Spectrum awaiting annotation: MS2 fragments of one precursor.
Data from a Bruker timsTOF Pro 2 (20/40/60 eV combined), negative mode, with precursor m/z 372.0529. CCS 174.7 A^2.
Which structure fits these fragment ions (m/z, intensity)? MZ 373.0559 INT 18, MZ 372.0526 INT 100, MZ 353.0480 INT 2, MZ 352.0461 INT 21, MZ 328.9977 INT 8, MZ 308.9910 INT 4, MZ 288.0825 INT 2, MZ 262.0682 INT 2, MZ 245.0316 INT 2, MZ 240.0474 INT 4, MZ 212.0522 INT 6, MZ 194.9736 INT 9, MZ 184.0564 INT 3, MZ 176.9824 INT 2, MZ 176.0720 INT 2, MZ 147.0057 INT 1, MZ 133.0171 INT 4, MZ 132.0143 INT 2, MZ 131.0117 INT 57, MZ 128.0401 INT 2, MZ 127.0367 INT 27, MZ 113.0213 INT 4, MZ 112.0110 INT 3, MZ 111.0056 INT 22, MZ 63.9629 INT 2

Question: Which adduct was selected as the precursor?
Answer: [M-H]-
Question: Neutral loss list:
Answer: FH (hydrogen fluoride) to 352.0461
Question: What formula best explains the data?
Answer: C16H14F3NO4S
Question: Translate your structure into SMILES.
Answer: CC(NS(=O)(=O)c1ccc(F)c(F)c1F)c1ccc2c(c1)OCCO2
